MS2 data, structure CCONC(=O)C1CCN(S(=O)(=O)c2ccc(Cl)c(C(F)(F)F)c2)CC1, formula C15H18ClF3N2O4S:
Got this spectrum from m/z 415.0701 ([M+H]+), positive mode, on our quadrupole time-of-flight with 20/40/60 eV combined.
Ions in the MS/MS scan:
(82.066 6);
(83.073 2);
(178.988 67);
(206.994 23);
(242.950 47);
(271.976 22);
(326.024 100);
(354.018 36);
(415.071 7)
Collision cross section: 185.8
